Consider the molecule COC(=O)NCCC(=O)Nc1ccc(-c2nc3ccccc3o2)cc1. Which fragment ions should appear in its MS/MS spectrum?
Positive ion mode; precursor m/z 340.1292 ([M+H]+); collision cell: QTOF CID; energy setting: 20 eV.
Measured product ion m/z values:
**+ (up to 5%)** 308.1034
**++ (5 to 30%)** 88.0399	340.1297
**+++ (over 30%)** 130.0502	211.0872
